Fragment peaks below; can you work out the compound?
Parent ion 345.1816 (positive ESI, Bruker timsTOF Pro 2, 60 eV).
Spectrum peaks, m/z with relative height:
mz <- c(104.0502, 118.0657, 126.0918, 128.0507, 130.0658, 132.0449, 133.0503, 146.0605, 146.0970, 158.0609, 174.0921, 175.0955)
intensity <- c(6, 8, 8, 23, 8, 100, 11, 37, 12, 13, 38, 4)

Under [M+H]+, neutral M equals 345.1816 - 1.0073 = 344.1743 Da.
The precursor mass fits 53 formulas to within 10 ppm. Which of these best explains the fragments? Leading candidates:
C12H24N8O2S +0.1 ppm, 83%
C19H24N2O4 +2.1 ppm, 98%
C17H21FN6O -5.1 ppm, 94%
C19H25ClN4 -7.1 ppm, 92%
Fragment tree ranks C19H24N2O4 first (+2.1 ppm, RDBE 9).
Main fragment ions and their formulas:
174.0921 C11H12NO+, loss of C8H13NO3
158.0609 C10H8NO+, loss of C9H17NO3
146.0970 C10H12N+, loss of C9H13NO4
146.0605 C9H8NO+, loss of C10H17NO3
132.0449 C8H6NO+, loss of C11H19NO3
130.0658 C9H8N+, loss of C10H17NO4
128.0507 C9H6N+, loss of C10H19NO4
Cleaved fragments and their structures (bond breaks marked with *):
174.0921 *CCC1Cc2ccccc2NC1=O
158.0609 *CC1Cc2ccccc2NC1=O
146.0605 *C1Cc2ccccc2NC1=O
132.0449 *Cc1ccccc1NC(*)=O
Matched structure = 2-{1-[3-(2-oxo-1,2,3,4-tetrahydroquinolin-3-yl)propanoyl]piperidin-3-yl}acetic acid, C19H24N2O4, O=C(O)CC1CCCN(C(=O)CCC2Cc3ccccc3NC2=O)C1
